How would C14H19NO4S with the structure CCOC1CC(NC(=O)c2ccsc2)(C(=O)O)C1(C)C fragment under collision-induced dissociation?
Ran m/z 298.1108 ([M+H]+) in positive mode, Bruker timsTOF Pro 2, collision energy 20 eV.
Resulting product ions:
big peaks: [110.9904 [C5H3OS+] / 252.1060 [C13H18NO2S+]]
mid-size peaks: [96.0815 [C6H10N+] / 125.0966 [C8H13O+] / 142.1233 [C8H16NO+] / 143.1073 [C8H15O2+] / 206.0645 [C11H12NOS+] / 280.1013 [C14H18NO3S+] / 298.1116 [C14H20NO4S+]]
small peaks: [124.0761 [C7H10NO+] / 180.0123 [C8H6NO2S+] / 234.0592 [C12H12NO2S+]]
